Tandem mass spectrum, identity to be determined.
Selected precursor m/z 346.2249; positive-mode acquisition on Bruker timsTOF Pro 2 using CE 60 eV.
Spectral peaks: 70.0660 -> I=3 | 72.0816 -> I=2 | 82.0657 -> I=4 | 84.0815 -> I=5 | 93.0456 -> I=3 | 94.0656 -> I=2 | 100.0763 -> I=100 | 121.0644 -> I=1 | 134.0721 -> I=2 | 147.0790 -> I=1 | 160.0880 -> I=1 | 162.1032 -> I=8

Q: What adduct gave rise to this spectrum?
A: [M+H]+
Q: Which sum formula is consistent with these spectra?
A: C18H27N5O2
Q: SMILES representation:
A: O=C(C1CCCN1Cc1nnc(C2CC2)n1C1CC1)N1CCOCC1
Q: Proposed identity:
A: 4-{1-[(4,5-dicyclopropyl-4H-1,2,4-triazol-3-yl)methyl]pyrrolidine-2-carbonyl}morpholine
